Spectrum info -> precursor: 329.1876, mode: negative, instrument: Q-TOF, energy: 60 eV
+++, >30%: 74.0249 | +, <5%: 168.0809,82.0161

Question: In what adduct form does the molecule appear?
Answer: [M-H]-
Question: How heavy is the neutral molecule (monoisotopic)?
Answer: 330.1943
Question: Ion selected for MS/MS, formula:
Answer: C19H25N2O3-
Question: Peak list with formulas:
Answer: 74.0249 C2H4NO2-
Question: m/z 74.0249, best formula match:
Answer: C2H4NO2-
Question: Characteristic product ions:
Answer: 74.0249 = glycinate
Question: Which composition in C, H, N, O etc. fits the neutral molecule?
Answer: C19H26N2O3
Question: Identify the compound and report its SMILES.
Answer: O=C(O)CNC(=O)CN1CCCC2(CCCCc3ccccc32)C1
